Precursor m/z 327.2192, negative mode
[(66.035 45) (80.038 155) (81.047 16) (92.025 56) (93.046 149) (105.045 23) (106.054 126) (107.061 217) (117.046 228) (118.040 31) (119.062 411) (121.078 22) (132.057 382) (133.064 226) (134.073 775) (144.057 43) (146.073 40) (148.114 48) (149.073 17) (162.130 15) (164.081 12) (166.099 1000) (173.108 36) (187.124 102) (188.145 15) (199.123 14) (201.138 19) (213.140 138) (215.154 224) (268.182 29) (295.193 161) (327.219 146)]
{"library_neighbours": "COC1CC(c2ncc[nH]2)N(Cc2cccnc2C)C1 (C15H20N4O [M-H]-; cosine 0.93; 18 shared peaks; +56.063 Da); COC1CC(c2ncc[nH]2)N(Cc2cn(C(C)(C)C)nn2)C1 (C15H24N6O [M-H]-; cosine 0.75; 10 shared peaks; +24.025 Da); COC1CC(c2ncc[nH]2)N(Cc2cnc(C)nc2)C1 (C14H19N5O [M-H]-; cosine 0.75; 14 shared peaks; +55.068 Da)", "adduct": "[M-H]-", "formula": "C19H28N4O", "rdbe": "8", "smiles": "CCc1nc(C(C)C)ccc1CN1CC(OC)CC1c1ncc[nH]1", "instrument": "Bruker timsTOF Pro 2", "collision_energy": "40 eV", "ccs": "188.2"}
